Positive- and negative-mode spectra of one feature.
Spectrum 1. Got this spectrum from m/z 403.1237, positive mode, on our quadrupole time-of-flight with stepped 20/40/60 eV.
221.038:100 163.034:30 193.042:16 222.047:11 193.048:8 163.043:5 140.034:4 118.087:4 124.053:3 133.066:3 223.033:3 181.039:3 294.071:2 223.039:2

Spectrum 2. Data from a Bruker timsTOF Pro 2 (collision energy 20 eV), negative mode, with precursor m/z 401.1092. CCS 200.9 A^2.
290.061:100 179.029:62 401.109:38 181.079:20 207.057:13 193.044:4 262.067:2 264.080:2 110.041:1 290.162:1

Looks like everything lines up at 402.1164 from 403.1237 as [M+H]+; 402.1165 from 401.1092 as [M-H]- neutral.
FORMULA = C19H19FN4O3S
FRAGMENTS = from the [M+H]+ precursor, 193.042 C9H9N2OS+
SMILES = c12ncn(CC(=O)N(C)CC(=O)Nc3ccc(F)cc3)c(=O)c1c(C)c(C)s2
